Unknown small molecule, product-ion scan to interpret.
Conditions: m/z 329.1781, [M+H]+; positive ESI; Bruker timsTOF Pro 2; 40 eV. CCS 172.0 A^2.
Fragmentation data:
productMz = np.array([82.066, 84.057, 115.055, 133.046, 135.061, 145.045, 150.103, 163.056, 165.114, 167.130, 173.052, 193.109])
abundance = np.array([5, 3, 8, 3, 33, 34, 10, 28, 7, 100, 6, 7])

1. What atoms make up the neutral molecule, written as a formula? C18H21FN4O
2. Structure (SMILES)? c1ccc(C2CC2C(=O)N2CCC(c3nncn3C)CC2)c(F)c1
3. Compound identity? 1-[2-(2-fluorophenyl)cyclopropanecarbonyl]-4-(4-methyl-4H-1,2,4-triazol-3-yl)piperidine
